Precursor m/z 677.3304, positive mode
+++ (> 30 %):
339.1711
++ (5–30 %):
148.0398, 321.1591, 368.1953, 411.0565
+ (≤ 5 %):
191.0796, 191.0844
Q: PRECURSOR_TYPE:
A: [2M+H]+
Q: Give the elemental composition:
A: C20H22N2O3
Q: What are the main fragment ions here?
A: 339.1711 C20H23N2O3+, 321.1591 C20H21N2O2+, 148.0398 C8H6NO2+
Q: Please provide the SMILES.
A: NC(=O)c1ccc(C(=O)N2CCC(c3ccccc3)C(CO)C2)cc1
Q: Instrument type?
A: Bruker timsTOF Pro 2
Q: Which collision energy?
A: 40 eV
Q: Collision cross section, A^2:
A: 261.8
